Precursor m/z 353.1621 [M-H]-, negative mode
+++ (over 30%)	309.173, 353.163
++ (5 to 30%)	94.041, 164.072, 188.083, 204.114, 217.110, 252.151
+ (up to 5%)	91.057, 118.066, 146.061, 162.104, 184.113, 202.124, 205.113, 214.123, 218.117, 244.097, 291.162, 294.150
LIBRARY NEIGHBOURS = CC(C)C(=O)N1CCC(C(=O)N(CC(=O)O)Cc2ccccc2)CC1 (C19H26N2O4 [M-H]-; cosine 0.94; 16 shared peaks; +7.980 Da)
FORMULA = C19H22N4O3
PRECURSOR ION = C19H21N4O3-
GROUPS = carboxylic acid; amide; benzene ring; piperidine
SMILES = O=C(O)CN(Cc1ccccc1)C(=O)C1CCN(c2cnccn2)CC1
INSTRUMENT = Bruker timsTOF Pro 2
COLLISION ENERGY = 20 eV
CCS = 194.0
